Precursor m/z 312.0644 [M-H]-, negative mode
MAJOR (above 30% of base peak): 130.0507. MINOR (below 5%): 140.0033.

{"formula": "C14H16ClNO5", "precursor_ion": "C14H15ClNO5-", "smiles": "COc1ccc(Cl)cc1CC(=O)N1CCOC(C(=O)O)C1", "name": "4-[2-(5-chloro-2-methoxyphenyl)acetyl]morpholine-2-carboxylic acid", "instrument": "Bruker timsTOF Pro 2", "collision_energy": "40 eV", "ccs": "180.9"}
